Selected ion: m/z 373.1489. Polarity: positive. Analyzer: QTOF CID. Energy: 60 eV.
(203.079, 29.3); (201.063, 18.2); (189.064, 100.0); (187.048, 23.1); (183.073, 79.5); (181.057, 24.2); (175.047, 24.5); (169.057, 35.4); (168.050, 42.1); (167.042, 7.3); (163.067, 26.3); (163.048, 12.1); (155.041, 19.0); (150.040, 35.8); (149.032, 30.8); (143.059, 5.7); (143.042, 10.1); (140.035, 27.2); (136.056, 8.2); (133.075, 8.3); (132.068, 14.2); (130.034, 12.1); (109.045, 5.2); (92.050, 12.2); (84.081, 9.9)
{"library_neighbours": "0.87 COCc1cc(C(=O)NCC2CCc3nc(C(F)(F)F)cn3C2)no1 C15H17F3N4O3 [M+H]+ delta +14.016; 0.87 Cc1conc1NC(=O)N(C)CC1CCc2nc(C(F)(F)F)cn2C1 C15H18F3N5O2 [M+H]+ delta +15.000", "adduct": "[M+H]+", "formula": "C16H19F3N4O3", "groups": "amide; methoxy; imidazole; trifluoromethyl", "smiles": "COCc1cc(C(=O)N(C)CC2CCc3nc(C(F)(F)F)cn3C2)no1"}
